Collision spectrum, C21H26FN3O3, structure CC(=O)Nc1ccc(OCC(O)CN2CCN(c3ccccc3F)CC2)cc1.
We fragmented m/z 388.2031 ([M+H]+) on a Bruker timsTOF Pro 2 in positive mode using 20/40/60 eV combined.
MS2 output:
BEGIN PEAKS
388.2043(1000) <C21H27FN3O3+>
193.1140(205) <C11H14FN2+>
150.0718(153) <C9H9FN+>
138.0717(152) <C8H9FN+>
122.0405(115) <C7H5FN+>
178.0904(110) <C10H11FN2+>
70.0653(59) <C4H8N+>
219.1294(57) <C13H16FN2+>
END PEAKS
CCS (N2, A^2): 197.5
